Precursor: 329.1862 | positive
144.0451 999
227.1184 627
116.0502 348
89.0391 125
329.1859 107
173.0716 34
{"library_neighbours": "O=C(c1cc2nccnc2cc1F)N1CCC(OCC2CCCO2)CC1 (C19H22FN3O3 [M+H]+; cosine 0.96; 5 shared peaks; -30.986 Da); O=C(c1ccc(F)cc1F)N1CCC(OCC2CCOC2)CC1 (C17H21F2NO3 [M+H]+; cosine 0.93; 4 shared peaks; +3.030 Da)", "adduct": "[M+H]+", "formula": "C19H24N2O3", "precursor_ion": "C19H25N2O3+", "smiles": "Cc1ccc(C(=O)N2CCC(OCC3CCCO3)CC2)cc1C#N", "instrument": "Bruker timsTOF Pro 2", "collision_energy": "stepped 20/40/60 eV", "ccs": "181.0"}
